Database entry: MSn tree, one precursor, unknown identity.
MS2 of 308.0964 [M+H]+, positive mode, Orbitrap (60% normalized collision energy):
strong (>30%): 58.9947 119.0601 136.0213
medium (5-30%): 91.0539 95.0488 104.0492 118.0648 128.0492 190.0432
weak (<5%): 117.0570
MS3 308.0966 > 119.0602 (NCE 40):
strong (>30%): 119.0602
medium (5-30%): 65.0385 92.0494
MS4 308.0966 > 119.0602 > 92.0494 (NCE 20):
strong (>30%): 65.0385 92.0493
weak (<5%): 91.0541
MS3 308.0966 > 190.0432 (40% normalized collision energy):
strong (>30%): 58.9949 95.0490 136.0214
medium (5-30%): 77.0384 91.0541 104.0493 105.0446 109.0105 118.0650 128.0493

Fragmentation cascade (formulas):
C16H14N5S+ -(C9H7N3S)-> C7H7N2+ -(CHN)-> C6H6N+
C16H14N5S+ -(C7H6N2)-> C9H8N3S+
{"formula": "C16H13N5S", "smiles": "c1ccc(Nc2nnc(Cn3cnc4ccccc43)s2)cc1"}
